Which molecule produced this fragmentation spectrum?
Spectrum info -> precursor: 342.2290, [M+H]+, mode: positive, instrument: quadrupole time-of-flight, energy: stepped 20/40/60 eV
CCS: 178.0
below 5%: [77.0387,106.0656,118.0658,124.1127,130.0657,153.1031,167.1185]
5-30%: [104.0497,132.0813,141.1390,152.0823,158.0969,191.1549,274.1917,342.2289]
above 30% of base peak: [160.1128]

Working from [M+H]+: M = 342.2290 - 1.0073 = 341.2217 Da.
Mass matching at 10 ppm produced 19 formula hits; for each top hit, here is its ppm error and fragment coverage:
C19H27N5O +0.5 ppm, 100%
C16H28FN5O2 -2.9 ppm, 79%
C17H32N3O2P -4.4 ppm, 79%
C19H32FNOS +8.4 ppm, 62%
C16H31N5OS -9.4 ppm, 79%
C19H27N5O (+0.5 ppm, RDBE 9) gives the best fit to the product ions.
Fragment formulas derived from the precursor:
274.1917 C16H24N3O+, loss of C3H4N2
191.1549 C12H19N2+, loss of C7H9N3O
160.1128 C11H14N+, loss of C8H14N4O
158.0969 C11H12N+, loss of C8H16N4O
152.0823 C7H10N3O+, loss of C12H18N2
132.0813 C9H10N+, loss of C10H18N4O
104.0497 C7H6N+, loss of C12H22N4O
Substructure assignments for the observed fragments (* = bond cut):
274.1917 *CCCNC(=O)N(C)C1CCCN(c2ccccc2)C1
191.1549 *N(C)C1CCCN(c2ccccc2)C1
160.1128 *C1CCCN(c2ccccc2)C1
158.0969 *C1CCCN(c2ccccc2)C1
Final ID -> CN(C(=O)NCCCn1ccnc1)C1CCCN(c2ccccc2)C1 | C19H27N5O
